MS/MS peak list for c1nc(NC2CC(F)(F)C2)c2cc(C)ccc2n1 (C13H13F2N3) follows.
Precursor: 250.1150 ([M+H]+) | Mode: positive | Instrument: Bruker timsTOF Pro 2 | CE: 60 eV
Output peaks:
**> 30 %** 89.0394,91.0548,115.0550,116.0504,117.0578,142.0650,143.0610 [C9H7N2+],159.0924
**5–30 %** 118.0654,130.0657,133.0766,140.0505,145.0762 [C9H9N2+],158.0843,160.0908,168.0687 [C11H8N2+],170.0718 [C10H8N3+],171.0790 [C10H9N3+],184.0881 [C11H10N3+],186.1034 [C11H12N3+]
Ion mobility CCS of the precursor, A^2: 155.7
